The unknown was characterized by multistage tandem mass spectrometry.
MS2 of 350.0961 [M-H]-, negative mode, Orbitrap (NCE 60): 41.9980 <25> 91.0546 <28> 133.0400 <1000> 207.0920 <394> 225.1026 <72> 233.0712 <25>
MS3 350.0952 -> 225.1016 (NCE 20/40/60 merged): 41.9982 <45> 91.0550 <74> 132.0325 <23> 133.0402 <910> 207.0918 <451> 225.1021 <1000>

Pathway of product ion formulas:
C19H16N3O2S- -(C5H3NOS)-> C14H13N2O-
1. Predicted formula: C19H17N3O2S
2. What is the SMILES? Cc1ccccc1C(=O)Nc1ccccc1NC(=O)Nc1cccs1
